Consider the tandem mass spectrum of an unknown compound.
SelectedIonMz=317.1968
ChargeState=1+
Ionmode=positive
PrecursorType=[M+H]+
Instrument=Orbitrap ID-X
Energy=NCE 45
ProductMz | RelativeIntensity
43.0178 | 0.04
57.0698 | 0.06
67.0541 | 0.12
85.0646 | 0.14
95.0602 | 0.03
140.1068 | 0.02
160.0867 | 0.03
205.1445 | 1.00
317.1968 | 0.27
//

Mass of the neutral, [M+H]+ basis: 317.1968 - 1.0073 = 316.1895 Da
Exam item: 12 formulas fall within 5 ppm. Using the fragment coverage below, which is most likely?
C17H24N4O2 -1.3 ppm, 100%
C8H26FN8O2P -1.6 ppm, 88%
C16H28O6 +3.0 ppm, 25%
C10H21FN10O +3.6 ppm, 98%
C14H25FN4O3 -4.9 ppm, 29%
Formula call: C17H24N4O2 | -1.3 ppm | RDBE 8
My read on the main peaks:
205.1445 C11H17N4+, loss of C6H8O2
85.0646 C5H9O+, loss of C12H16N4O
67.0541 C5H7+, loss of C12H18N4O2
57.0698 C4H9+, loss of C13H16N4O2; butyl cation
43.0178 C2H3O+, loss of C15H22N4O
Answer: C17H24N4O2, c1cc(C)nnc1N1CC2CN(C(=O)C3CCOCC3)CC2C1
